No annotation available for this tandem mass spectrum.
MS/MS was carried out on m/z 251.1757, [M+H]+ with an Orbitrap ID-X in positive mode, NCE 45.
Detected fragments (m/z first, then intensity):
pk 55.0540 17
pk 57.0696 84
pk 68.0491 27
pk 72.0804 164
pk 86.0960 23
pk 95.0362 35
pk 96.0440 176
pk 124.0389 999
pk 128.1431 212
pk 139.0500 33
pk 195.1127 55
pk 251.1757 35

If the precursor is [M+H]+, then M = 251.1757 - 1.0073 = 250.1684 Da.
Neutral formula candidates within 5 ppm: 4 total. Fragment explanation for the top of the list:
C14H22N2O2 +1.2 ppm, 100%
C7H22N8S -1.6 ppm, 20%
C11H23FN2O3 -3.4 ppm, 27%
C9H23ClN6 +4.6 ppm, 27%
Evidence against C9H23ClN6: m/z 96.0440 is matched only by C5H6NO+ from C14H22N2O2.
Since C14H22N2O2 explains more fragment intensity than any rival, it was chosen (+1.2 ppm, RDBE 5).
Peak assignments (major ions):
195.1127 C10H15N2O2+, loss of butene (C4H8)
139.0500 C6H7N2O2+, loss of C8H16
128.1431 C8H18N+, loss of C6H5NO2
124.0389 C6H6NO2+, loss of C8H17N
96.0440 C5H6NO+, loss of C9H17NO
95.0362 C5H5NO+, loss of C9H18NO
72.0804 C4H10N+, loss of C10H13NO2
57.0696 C4H9+, loss of C10H14N2O2; butyl cation
Give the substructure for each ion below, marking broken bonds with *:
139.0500 *N(*)C(=O)c1cncc(O)c1
128.1431 *N(CC(C)C)CC(C)C
124.0389 *C(=O)c1cncc(O)c1
96.0440 *c1cncc(O)c1
Result: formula C14H22N2O2, SMILES CC(C)CN(CC(C)C)C(=O)c1cncc(O)c1
